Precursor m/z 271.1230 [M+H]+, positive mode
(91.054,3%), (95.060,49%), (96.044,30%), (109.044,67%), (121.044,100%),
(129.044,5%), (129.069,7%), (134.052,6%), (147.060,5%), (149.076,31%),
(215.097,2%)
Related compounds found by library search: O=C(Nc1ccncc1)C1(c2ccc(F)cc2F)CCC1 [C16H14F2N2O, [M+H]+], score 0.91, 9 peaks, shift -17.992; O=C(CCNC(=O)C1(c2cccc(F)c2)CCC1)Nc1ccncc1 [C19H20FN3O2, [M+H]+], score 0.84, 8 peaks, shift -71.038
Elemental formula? C16H15FN2O
Determine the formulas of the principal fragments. 149.076 C10H10F+, 147.060 C10H8F+, 134.052 C9H7F+, 129.069 C10H9+, 121.044 C8H6F+, 109.044 C7H6F+, 96.044 C5H6NO+, 95.060 C5H7N2+
Best-matching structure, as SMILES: c1cnccc1NC(=O)C1(c2ccc(F)cc2)CCC1
MS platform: Orbitrap ID-X
CE: 60% (normalized)
